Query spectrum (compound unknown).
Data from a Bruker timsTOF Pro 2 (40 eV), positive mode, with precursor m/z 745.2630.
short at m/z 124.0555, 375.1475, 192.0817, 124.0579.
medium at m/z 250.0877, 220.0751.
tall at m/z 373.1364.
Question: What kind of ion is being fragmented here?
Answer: [2M+H]+
Question: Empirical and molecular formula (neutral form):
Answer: C20H18F2N2O3
Question: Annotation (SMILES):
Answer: O=C1CCC(C(=O)N2CCOc3cccc(F)c32)CN1c1cccc(F)c1
